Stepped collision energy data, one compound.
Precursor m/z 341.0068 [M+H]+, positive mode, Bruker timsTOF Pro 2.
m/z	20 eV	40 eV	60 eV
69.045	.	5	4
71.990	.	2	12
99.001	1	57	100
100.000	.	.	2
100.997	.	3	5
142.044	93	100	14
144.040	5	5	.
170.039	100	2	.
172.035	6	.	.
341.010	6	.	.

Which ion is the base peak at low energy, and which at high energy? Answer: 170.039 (C6H8N3OS+) and 99.001 (C3H3N2S+), respectively.
Fragments: 170.039 C6H8N3OS+, 142.044 C5H8N3S+, 99.001 C3H3N2S+
Formula: C12H13BrN4OS
Smiles: Cc1nnc(N(C)CC(=O)Nc2ccccc2Br)s1
